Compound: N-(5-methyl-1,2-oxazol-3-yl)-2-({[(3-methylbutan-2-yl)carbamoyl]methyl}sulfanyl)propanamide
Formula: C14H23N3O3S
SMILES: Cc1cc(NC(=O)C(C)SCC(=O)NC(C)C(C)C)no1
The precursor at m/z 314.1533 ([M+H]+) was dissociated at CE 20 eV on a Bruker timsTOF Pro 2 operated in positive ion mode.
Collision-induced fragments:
- BIG PEAKS: 188.111
- MID-SIZE PEAKS: 118.033 / 190.108 / 216.106
- SMALL PEAKS: 314.153
